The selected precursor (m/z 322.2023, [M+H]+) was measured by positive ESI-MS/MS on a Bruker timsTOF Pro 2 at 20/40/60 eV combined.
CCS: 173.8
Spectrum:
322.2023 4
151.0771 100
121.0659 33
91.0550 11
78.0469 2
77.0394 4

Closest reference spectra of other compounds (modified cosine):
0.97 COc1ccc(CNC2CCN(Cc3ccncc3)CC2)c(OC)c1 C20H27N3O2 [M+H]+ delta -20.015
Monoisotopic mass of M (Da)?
321.1940
Determine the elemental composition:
C18H27NO4
Elemental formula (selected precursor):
C18H28NO4+
Canonical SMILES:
CCN(Cc1ccc(OC)cc1OC)C(=O)C1CCCOC1C
